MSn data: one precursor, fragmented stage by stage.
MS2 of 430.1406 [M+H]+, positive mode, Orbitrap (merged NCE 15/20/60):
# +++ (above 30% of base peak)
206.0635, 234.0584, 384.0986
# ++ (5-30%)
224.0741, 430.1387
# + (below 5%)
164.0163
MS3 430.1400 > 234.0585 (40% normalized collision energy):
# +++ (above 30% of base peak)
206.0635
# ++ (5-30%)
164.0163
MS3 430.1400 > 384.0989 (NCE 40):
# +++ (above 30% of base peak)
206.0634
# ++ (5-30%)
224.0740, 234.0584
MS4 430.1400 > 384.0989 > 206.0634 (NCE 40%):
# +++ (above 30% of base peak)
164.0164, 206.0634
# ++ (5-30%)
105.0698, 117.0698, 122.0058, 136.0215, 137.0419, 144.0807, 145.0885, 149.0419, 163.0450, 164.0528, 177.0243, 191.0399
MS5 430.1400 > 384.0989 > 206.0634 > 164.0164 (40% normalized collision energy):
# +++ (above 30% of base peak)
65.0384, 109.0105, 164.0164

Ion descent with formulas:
C19H23F3N3O3S+ -(C7H11F3N2O)-> C12H12NO2S+
C19H23F3N3O3S+ -(C2H6O)-> C17H17F3N3O2S+ -(C6H5F3N2O)-> C11H12NOS+ -(C3H6)-> C8H6NOS+
formula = C19H22F3N3O3S
smiles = CCOC(=O)c1c(NC(=O)Cn2nc(C(F)(F)F)cc2C)sc2c1CCC(C)C2
